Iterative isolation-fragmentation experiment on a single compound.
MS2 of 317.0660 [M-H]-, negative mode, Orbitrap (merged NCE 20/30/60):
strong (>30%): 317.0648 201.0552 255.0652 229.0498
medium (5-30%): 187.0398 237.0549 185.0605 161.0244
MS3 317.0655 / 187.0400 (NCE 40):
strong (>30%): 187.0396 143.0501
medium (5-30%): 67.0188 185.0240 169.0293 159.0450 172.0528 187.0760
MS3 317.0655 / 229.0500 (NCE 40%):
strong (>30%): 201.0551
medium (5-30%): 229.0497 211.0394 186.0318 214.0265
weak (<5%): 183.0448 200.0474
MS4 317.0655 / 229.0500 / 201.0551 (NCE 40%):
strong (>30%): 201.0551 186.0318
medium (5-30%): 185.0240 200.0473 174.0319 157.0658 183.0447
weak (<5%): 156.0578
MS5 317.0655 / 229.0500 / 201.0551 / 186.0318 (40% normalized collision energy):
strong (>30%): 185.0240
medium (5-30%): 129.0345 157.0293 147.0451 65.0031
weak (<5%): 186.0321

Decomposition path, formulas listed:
C16H13O7-, minus C5H6O4 gives C11H7O3-
C16H13O7-, minus C3H4O3 gives C13H9O4-, minus CO gives C12H9O3-, minus CH3 gives C11H6O3-
Q: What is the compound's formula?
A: C16H14O7
Q: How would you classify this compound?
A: Organoheterocyclic compounds > Naphthopyrans > Naphthopyranones
Q: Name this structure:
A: Nanaomycin E
Q: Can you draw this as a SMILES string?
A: CC1OC(CC(=O)O)CC23OC12C(=O)c1c(O)cccc1C3=O
